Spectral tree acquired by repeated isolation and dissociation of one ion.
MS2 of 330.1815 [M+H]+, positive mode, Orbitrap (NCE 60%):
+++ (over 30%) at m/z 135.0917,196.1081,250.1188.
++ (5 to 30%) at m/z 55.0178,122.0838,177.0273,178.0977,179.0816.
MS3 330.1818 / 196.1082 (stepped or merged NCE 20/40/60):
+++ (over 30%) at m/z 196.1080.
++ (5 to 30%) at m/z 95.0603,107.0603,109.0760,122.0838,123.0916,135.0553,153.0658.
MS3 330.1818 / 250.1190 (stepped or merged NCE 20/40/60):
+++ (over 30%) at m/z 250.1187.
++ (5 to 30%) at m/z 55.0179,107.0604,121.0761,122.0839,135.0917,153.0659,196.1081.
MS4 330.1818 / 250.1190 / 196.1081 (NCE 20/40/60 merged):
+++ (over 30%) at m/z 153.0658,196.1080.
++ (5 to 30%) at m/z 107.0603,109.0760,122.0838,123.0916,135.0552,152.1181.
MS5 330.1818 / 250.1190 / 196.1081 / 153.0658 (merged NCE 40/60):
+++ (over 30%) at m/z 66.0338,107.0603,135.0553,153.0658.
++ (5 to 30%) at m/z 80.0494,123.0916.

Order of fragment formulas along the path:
C18H24N3O3+, minus C9H10O gives C9H14N3O2+
C18H24N3O3+, minus C6H8 gives C12H16N3O3+, minus C3H2O gives C9H14N3O2+, minus C2H5N gives C7H9N2O2+
Molecular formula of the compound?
C18H23N3O3
Give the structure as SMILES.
C1(C(=O)N2CC(C(=O)O)C(c3cncn3C)C2)CC2C=CC1CC2
